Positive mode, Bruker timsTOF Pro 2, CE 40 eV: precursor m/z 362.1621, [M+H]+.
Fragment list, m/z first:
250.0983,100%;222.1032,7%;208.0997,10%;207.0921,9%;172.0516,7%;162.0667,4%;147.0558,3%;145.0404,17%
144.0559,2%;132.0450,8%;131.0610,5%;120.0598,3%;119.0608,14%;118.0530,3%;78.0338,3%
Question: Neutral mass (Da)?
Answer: 361.1539
Question: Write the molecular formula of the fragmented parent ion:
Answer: C20H20N5O2+
Question: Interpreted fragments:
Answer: 250.0983 C15H12N3O+; 222.1032 C14H12N3+; 145.0404 C8H5N2O+; 132.0450 C8H6NO+; 119.0608 C7H7N2+
Question: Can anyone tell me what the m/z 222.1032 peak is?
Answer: C14H12N3+
Question: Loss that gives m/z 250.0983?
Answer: C5H8N2O
Question: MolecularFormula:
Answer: C20H19N5O2
Question: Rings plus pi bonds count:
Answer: 14
Question: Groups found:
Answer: amide, benzene ring, pyridine, imidazole
Question: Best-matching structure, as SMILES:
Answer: CCCc1nc(C(NC(=O)c2cnc3ccccn23)c2ccccc2)no1
